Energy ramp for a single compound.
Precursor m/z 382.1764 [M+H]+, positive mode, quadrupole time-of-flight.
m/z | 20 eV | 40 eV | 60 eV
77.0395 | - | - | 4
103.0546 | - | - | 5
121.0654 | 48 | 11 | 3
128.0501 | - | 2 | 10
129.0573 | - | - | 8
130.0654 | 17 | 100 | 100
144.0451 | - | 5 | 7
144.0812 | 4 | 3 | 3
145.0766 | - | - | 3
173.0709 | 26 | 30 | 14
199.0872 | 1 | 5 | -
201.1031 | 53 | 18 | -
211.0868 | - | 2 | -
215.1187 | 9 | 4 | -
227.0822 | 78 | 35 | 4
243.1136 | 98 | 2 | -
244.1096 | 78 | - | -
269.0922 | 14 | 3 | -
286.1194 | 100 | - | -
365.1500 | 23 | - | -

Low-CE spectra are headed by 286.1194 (C15H16N3O3+); high-CE spectra are headed by 130.0654 (C9H8N+).
Q: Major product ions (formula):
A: 365.1500 C21H21N2O4+; 286.1194 C15H16N3O3+; 269.0922 C15H13N2O3+; 244.1096 C13H14N3O2+; 243.1136 C14H15N2O2+; 227.0822 C13H11N2O2+; 201.1031 C12H13N2O+; 173.0709 C10H9N2O+
Q: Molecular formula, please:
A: C21H23N3O4
Q: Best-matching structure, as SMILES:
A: CCc1ccc(C2COCCN2C(=O)Cn2cc(C(N)=O)c3ccccc32)o1
